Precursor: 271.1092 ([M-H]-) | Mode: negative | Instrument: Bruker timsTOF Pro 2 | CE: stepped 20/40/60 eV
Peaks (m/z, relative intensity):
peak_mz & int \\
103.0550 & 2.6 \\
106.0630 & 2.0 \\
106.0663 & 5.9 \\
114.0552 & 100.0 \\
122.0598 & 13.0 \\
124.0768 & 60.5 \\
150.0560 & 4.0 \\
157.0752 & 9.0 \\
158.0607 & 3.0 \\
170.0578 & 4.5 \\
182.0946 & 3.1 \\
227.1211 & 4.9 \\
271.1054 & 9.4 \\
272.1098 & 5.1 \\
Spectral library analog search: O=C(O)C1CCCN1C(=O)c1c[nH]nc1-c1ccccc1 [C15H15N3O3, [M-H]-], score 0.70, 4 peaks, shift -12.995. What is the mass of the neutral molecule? 272.1161. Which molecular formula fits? C15H16N2O3. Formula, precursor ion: C15H15N2O3-. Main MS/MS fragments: 158.0607 C10H8NO-; 157.0752 C10H9N2-; 122.0598 C7H8NO-; 114.0552 C5H8NO2-. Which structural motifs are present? carboxylic acid; tertiary amine; benzene ring; pyrrolidine. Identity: (2R)-1-[(3-phenyl-1,2-oxazol-5-yl)methyl]pyrrolidine-2-carboxylic acid. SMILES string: O=C(O)C1CCCN1Cc1cc(-c2ccccc2)no1.
